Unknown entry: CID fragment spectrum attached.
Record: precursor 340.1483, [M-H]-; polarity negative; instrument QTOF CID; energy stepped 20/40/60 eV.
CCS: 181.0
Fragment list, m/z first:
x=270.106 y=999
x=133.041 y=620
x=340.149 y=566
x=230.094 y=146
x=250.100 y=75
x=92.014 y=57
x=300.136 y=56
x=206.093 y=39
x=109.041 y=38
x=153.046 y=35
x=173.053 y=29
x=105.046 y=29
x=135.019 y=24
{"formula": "C16H21F2N3O3", "smiles": "CCCC(=O)N1CCCC1C(=O)Nc1cccc(OCC(F)F)n1", "name": "1-butanoyl-N-[6-(2,2-difluoroethoxy)pyridin-2-yl]pyrrolidine-2-carboxamide"}
